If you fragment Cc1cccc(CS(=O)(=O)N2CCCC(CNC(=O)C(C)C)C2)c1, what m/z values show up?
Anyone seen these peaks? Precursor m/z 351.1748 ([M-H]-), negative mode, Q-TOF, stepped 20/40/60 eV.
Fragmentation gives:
351.175 999 C18H27N2O3S-
183.151 733 C10H19N2O-
169.032 101 C8H9O2S-
167.017 100 C8H7O2S-
135.043 37
169.037 25
181.131 22
